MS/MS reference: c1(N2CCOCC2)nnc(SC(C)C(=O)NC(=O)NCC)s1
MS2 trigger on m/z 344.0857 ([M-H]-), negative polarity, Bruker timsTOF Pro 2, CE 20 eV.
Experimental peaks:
major [over 30%]: 185.980 273.049 | moderate [5 to 30%]: 89.948 154.009 202.011
